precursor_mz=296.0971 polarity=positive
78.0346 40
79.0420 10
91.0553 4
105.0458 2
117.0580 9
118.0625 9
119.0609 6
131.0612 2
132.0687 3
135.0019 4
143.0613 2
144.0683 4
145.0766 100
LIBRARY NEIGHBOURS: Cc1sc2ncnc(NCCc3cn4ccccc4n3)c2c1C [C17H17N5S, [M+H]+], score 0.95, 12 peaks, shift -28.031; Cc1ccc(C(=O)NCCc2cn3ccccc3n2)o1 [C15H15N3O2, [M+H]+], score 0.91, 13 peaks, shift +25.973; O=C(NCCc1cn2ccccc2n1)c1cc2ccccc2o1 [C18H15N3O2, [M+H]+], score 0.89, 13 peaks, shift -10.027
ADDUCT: [M+H]+
CANDIDATE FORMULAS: C15H13N5S (+2.2 ppm), C11H18FNO5S (+2.9 ppm), C9H15F2N5O2S (-5.5 ppm), C11H13N5O5 (-6.3 ppm), C8H16F3NO7 (+6.6 ppm); 36 CHNOPSFCl formulas within 10 ppm
FORMULA: C15H13N5S
SMILES: c1ccn2cc(CCNc3ncnc4sccc34)nc2c1
INSTRUMENT: Bruker timsTOF Pro 2
COLLISION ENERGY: 60 eV
CCS: 166.3
